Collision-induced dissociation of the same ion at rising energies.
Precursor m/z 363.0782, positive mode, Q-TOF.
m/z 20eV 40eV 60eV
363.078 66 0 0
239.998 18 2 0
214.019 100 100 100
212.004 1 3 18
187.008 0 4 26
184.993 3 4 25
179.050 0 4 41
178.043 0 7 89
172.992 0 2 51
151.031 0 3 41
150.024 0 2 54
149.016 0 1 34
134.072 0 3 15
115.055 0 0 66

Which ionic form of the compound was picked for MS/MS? [M+H]+. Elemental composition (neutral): C17H16Cl2N4O. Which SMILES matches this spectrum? Cn1cc(-c2cc(CN3CCc4cc(Cl)cc(Cl)c4C3)on2)cn1.
